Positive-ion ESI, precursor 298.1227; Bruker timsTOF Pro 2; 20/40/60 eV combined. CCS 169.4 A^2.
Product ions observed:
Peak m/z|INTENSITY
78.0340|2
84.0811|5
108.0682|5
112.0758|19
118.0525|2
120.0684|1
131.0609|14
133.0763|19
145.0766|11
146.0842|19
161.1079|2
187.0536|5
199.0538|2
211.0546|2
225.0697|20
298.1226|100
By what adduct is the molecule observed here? [M+H]+
What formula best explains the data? C13H19N3O3S
Functional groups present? lactam, aniline nitrogen, pyridine
Top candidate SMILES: CN1CC(N(C)c2ccc(S(C)(=O)=O)cn2)CCC1=O
